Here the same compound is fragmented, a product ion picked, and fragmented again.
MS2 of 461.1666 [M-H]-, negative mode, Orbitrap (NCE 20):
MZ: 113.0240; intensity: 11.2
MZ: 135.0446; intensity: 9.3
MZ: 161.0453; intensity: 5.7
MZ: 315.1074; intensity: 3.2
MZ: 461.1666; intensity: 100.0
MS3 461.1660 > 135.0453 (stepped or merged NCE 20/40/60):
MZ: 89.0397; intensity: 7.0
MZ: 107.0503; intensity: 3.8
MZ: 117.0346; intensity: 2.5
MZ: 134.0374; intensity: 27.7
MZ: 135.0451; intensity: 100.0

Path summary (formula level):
C20H29O12- -(C12H22O10)-> C8H7O2-
Question: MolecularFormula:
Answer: C20H30O12
Question: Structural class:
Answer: Organooxygen compounds
Question: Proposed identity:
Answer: Verbasoside
Question: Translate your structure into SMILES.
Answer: CC1OC(OC2C(O)C(CO)OC(OCCc3ccc(O)c(O)c3)C2O)C(O)C(O)C1O
